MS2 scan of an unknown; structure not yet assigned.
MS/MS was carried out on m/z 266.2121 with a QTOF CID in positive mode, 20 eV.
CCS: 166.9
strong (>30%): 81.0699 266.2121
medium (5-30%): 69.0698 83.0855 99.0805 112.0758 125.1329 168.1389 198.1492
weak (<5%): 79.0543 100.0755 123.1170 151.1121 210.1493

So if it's [M+H]+, the molecule itself is 266.2121 - 1.0073 = 265.2048 Da.
Mass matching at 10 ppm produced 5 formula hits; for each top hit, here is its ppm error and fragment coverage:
C9H27N7S -0.2 ppm, 40%
C16H27NO2 +2.4 ppm, 100%
C11H28ClN5 +5.7 ppm, 3%
C9H24FN7O +8.2 ppm, 39%
Scoring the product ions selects C16H27NO2 (mass error +2.4 ppm, RDBE 4).
Taking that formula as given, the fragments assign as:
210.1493 C12H20NO2+, loss of C4H8
198.1492 C11H20NO2+, loss of isoprene (C5H8)
168.1389 C10H18NO+, loss of C6H10O
125.1329 C9H17+, loss of C7H11NO2
112.0758 C6H10NO+, loss of C10H18O
99.0805 C6H11O+, loss of C10H17NO
83.0855 C6H11+, loss of C10H17NO2
81.0699 C6H9+, loss of C10H19NO2
69.0698 C5H9+, loss of C11H19NO2; prenyl cation
Fragment-to-structure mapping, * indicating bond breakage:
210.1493 *C1C(C(=O)NC2CCC(O)CC2)C1(C)C
198.1492 *C(C(=O)NC1CCC(O)CC1)C(*)(C)C
168.1389 *NC(=O)C1C(C=C(C)C)C1(C)C
125.1329 *C1C(C=C(C)C)C1(C)C
Formula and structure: C16H27NO2; OC1CCC(NC(=O)C2C(C=C(C)C)C2(C)C)CC1
